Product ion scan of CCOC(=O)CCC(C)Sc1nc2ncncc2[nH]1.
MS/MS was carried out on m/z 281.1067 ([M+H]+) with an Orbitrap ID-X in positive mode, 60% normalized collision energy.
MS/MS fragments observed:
Big peaks (>30%):
55.054 [C4H7+]; 101.059 [C5H9O2+]; 153.023 [C5H5N4S+]
Mid-size peaks (5-30%):
59.049 [C3H7O+]; 83.049 [C5H7O+]; 126.012
Small peaks (<5%):
43.018 [C2H3O+]; 95.048
